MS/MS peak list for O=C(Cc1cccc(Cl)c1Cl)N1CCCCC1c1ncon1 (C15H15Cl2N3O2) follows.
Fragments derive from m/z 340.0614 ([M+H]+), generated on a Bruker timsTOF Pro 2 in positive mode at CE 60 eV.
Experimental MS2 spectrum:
strong (>30%): 84.0812 [C5H10N+] 158.9768 [C7H5Cl2+]
medium (5-30%): 89.0386 [C7H5+] 123.0000 [C7H4Cl+]
weak (<5%): 98.9998
